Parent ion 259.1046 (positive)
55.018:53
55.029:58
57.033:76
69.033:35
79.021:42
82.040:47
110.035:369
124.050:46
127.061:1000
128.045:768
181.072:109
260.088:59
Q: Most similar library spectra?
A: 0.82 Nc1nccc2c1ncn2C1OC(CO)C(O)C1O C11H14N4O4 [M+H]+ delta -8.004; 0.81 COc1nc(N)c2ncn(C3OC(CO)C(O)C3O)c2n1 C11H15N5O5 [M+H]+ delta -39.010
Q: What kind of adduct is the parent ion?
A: [M+H]+
Q: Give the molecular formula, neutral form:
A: C9H14N4O5
Q: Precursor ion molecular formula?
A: C9H15N4O5+
Q: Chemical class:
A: Nucleosides, nucleotides, and analogues > Imidazole ribonucleosides and ribonucleotides
Q: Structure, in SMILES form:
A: C(N)(=O)c1ncn(C2OC(CO)C(O)C2O)c1N
Q: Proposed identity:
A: Acadesine
Q: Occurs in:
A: Neurospora crassa
Q: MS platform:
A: Orbitrap ID-X
Q: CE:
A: merged NCE 15/20/60
